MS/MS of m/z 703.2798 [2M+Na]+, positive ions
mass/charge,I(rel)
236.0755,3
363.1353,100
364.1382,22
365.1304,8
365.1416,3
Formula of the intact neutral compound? C16H24N2O4S. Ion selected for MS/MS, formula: C32H48N4NaO8S2+. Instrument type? Bruker timsTOF Pro 2. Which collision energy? 20/40/60 eV combined. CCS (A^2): 242.1.
